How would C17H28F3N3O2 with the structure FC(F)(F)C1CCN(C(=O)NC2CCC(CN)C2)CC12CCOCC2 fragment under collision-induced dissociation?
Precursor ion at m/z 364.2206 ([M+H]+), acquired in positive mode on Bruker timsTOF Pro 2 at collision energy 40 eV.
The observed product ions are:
224.1265 [100%] = C10H17F3NO+
250.1058 [53%] = C11H15F3NO2+
81.0709 [30%] = C6H9+
178.0845 [26%] = C8H11F3N+
141.1030 [17%] = C7H13N2O+
164.0720 [10%] = C9H10NO2+
267.1326 [9%] = C11H18F3N2O2+
164.1078 [7%]
206.0801 [7%] = C9H11F3NO+
124.0766 [7%]
222.1107 [6%] = C10H15F3NO+
232.0956 [6%] = C11H13F3NO+
